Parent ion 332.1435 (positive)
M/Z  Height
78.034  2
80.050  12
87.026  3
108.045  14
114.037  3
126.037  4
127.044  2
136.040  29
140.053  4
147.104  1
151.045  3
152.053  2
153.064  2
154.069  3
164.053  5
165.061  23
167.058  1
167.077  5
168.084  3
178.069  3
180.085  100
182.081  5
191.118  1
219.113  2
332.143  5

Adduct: [M+H]+
Formula: C17H21N3O2S
Precursor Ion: C17H22N3O2S+
Smiles: Cc1nc(C2CCCN(C(=O)c3ccn(C)c(=O)c3)C2)sc1C
Instrument: Bruker timsTOF Pro 2
Collision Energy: 40 eV
Ccs: 178.7
